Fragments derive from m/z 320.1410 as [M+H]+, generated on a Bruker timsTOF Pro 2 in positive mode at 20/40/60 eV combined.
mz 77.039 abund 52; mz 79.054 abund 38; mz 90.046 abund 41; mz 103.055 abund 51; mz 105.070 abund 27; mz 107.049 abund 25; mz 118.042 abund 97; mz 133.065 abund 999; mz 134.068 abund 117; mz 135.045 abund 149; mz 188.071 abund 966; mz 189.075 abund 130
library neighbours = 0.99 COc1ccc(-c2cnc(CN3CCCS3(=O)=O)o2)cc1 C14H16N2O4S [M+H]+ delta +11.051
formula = C16H18FN3O3
diagnostic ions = 77.039 = phenyl
smiles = COc1ccc(-c2cnc(CN3CC(F)CC3C(N)=O)o2)cc1
